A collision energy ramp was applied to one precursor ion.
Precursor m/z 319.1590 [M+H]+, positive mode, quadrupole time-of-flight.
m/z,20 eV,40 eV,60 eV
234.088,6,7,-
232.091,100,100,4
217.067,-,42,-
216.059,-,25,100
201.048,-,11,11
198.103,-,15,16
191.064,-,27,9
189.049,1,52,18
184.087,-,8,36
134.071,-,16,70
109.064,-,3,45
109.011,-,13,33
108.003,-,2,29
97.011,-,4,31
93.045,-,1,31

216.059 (C11H10N3S+) becomes the base peak at high energy, while 232.091 (C12H14N3S+) holds that role at low energy.
{"fragments": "232.091 C12H14N3S+, 216.059 C11H10N3S+, 201.048 C11H9N2S+, 191.064 C10H11N2S+, 189.049 C10H9N2S+, 134.071 C7H8N3+, 109.011 C6H5S+, 108.003 C6H4S+", "formula": "C16H22N4OS", "name": "N,4-dimethyl-N-[2-(morpholin-4-yl)-2-(thiophen-2-yl)ethyl]pyrimidin-2-amine", "smiles": "Cc1ccnc(N(C)CC(c2cccs2)N2CCOCC2)n1"}
